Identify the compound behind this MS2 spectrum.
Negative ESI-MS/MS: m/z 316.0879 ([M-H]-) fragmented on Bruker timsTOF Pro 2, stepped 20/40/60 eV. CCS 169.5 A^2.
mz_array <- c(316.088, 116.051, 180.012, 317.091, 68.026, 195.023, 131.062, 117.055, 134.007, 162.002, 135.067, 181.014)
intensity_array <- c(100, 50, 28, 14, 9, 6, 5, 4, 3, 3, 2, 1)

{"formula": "C14H15N5O2S", "smiles": "c1c(C#N)ccc(C)c1S(=O)(=O)NC1CCCn2ncnc21", "name": "5-cyano-2-methyl-N-{5H,6H,7H,8H-[1,2,4]triazolo[1,5-a]pyridin-8-yl}benzene-1-sulfonamide"}
